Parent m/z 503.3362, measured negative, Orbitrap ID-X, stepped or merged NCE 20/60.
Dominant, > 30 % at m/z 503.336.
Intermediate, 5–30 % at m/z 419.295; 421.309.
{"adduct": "[M-H]-", "formula": "C30H48O6", "fragments": "421.309 C29H41O2-, 419.295 C29H39O2-", "class": "Prenol lipids / Triterpenoids", "smiles": "CC1CCC2(C(=O)O)CCC3(C)C(=CCC4C5(C)C(O)C(O)C(O)C(C)(C)C5CCC43C)C2C1(C)O", "main_family": "Rosaceae"}
